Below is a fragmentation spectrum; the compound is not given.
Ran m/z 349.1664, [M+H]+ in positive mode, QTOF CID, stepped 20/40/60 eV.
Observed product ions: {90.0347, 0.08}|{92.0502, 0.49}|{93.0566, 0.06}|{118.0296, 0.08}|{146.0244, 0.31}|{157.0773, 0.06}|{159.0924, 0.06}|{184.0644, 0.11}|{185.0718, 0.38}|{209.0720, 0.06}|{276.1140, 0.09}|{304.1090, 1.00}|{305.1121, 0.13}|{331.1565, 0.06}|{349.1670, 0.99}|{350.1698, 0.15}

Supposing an [M+H]+ ion, M works out to 349.1664 - 1.0073 = 348.1591 Da.
Filtering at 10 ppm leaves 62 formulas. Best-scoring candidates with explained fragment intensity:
C20H20N4O2 +1.4 ppm, 89%
C17H21FN4O3 -1.9 ppm, 84%
C13H17FN10O +5.9 ppm, 79%
Final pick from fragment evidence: C20H20N4O2, at +1.4 ppm, RDBE 13.
Peak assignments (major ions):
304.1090 C18H14N3O2+, loss of dimethylamine or ethylamine (C2H7N)
185.0718 C11H9N2O+, loss of C9H12N2O
184.0644 C11H8N2O+, loss of C9H13N2O
146.0244 C8H4NO2+, loss of C12H17N3
92.0502 C6H6N+, loss of C14H15N3O2
Bond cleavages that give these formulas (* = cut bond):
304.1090 *C(=O)c1cccc(NC(=O)c2cccn2Cc2cccnc2)c1
185.0718 *C(=O)c1cccn1Cc1cccnc1
184.0644 *C(=O)c1cccn1Cc1cccnc1
146.0244 *C(=O)Nc1cccc(C(*)=O)c1
Verdict: N-[3-(ethylcarbamoyl)phenyl]-1-[(pyridin-3-yl)methyl]-1H-pyrrole-2-carboxamide, formula C20H20N4O2, SMILES CCNC(=O)c1cccc(NC(=O)c2cccn2Cc2cccnc2)c1.
